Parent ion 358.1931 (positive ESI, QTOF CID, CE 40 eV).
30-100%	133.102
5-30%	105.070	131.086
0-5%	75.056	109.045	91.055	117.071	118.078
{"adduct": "[M+H]+", "formula": "C20H24FN3O2", "groups": "amide; urea; benzene ring; aryl fluoride", "smiles": "Cc1ccc(C)c(C(C)NC(=O)CNC(=O)NCc2ccc(F)cc2)c1"}
